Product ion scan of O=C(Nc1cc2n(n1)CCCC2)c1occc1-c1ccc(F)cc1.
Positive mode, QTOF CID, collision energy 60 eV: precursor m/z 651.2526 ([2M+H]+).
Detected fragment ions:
135.059:5[C9H8F+] 145.045:5[C10H6F+] 164.083:100 326.129:33[C18H17FN3O2+]
